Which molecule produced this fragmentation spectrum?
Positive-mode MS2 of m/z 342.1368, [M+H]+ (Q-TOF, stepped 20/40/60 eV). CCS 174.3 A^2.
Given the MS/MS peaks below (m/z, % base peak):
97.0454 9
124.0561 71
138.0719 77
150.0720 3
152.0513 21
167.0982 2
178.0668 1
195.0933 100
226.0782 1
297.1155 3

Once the [M+H]+ adduct is accounted for, M = 342.1368 - 1.0073 = 341.1295 Da.
How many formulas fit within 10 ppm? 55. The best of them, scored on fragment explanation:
C14H17F2N5O3 -1.2 ppm, 98%
C17H16FN5O2 +2.1 ppm, 100%
C12H17ClFN9 +4.6 ppm, 98%
C12H16F5N5O +5.9 ppm, 98%
Consensus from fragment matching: C17H16FN5O2 (+2.1 ppm error, RDBE 12).
Assign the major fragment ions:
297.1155 C16H14FN4O+, loss of formamide (or NH3 + CO) (CH3NO)
195.0933 C10H12FN2O+, loss of C7H5N3O
152.0513 C8H7FNO+, loss of C9H10N4O
150.0720 C9H9FN+, loss of C8H8N4O2
138.0719 C8H9FN+, loss of C9H8N4O2
124.0561 C7H7FN+, loss of C10H10N4O2
97.0454 C6H6F+, loss of C11H11N5O2
Candidate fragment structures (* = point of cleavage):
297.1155 *C(c1cccc(F)c1)N(C)Cc1nc(-c2ccccn2)no1
195.0933 *CN(C)C(C(N)=O)c1cccc(F)c1
152.0513 *C(C(N)=O)c1cccc(F)c1
150.0720 *CN(C)C(*)c1cccc(F)c1
It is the C17H16FN5O2 compound drawn as n1ccccc1-c1noc(CN(C)C(C(N)=O)c2cccc(F)c2)n1.
